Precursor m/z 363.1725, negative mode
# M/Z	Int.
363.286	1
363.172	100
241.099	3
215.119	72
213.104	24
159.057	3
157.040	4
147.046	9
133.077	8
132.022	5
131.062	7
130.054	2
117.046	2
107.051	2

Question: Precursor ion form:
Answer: [M-H]-
Question: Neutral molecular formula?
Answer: C22H24N2O3
Question: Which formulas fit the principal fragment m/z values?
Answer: 215.119 C13H15N2O-; 213.104 C13H13N2O-; 147.046 C9H7O2-
Question: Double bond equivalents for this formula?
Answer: 12
Question: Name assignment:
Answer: N-{1-[2-(3-methoxyphenyl)acetyl]-2,3-dihydro-1H-indol-6-yl}-1-methylcyclopropane-1-carboxamide
Question: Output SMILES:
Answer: COc1cccc(CC(=O)N2CCc3ccc(NC(=O)C4(C)CC4)cc32)c1
Question: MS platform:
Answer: Bruker timsTOF Pro 2
Question: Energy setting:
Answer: stepped 20/40/60 eV
Question: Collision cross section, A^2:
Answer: 187.4
